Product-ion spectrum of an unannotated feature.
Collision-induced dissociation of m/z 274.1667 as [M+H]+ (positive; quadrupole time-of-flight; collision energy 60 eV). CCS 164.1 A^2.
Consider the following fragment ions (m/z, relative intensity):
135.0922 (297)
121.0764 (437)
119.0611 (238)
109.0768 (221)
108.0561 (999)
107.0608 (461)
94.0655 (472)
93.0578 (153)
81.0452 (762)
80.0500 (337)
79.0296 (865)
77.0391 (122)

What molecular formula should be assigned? C14H19N5O. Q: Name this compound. rac-N-{[(2R,3S)-2-(1-ethyl-1H-pyrazol-4-yl)oxolan-3-yl]methyl}pyrazin-2-amine. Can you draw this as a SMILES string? CCn1cc(C2OCCC2CNc2cnccn2)cn1.
